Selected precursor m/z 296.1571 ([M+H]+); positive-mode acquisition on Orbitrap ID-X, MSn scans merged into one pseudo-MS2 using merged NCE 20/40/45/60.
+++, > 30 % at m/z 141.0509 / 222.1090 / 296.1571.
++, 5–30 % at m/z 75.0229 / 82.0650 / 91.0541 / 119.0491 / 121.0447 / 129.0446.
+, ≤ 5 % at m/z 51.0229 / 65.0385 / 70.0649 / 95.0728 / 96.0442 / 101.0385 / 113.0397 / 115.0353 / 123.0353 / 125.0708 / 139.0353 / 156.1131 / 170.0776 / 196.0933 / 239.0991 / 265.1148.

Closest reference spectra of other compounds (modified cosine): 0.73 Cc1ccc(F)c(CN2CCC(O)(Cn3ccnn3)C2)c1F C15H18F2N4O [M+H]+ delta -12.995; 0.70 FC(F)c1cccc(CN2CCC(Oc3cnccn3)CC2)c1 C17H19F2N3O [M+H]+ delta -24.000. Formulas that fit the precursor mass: C15H19F2N3O (+0.7 ppm), C10H25N5OS2 (-0.8 ppm), C17H23ClFN (-1.6 ppm), C10H17N9O2 (-2.4 ppm); 9 CHNOPSFCl formulas within 5 ppm. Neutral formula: C15H19F2N3O. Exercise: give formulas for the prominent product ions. 222.1090 C13H14F2N+, 141.0509 C8H7F2+, 121.0447 C8H6F+, 91.0541 C7H7+, 75.0229 C6H3+. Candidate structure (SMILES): N1(CCc2ccc(F)c(F)c2)CCC2C(C1)NC(=O)N2C.
